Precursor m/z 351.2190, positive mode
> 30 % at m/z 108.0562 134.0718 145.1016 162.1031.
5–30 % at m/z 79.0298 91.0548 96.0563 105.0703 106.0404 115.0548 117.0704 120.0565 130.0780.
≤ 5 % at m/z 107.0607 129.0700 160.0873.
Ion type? [M+H]+. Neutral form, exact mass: 350.2107. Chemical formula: C21H26N4O. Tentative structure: O=C(Cc1ccc2c(c1)CCCC2)NC1CCCN(c2ncccn2)C1. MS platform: Bruker timsTOF Pro 2. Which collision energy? 60 eV. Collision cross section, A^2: 182.6.
